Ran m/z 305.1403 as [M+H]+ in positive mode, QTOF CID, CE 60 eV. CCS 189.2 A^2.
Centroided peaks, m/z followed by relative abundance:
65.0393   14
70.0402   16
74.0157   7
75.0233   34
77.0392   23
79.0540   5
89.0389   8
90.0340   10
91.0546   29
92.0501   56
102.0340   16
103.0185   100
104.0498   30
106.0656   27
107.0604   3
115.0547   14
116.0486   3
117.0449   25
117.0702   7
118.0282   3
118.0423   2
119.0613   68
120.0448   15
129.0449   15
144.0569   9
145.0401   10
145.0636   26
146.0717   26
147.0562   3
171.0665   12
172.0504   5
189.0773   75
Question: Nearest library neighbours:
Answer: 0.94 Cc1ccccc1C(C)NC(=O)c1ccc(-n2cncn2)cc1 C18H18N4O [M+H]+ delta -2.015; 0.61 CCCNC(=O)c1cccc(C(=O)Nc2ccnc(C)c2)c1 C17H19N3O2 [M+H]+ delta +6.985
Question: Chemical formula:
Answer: C18H16N4O
Question: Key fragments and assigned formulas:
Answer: 189.0773 C9H9N4O+; 104.0498 C7H6N+; 103.0185 C7H3O+; 92.0501 C6H6N+; 75.0233 C6H3+
Question: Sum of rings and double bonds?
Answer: 13
Question: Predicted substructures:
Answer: amide; benzene ring
Question: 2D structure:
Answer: O=C(NC1CCc2ccccc21)c1ccc(-n2cncn2)cc1
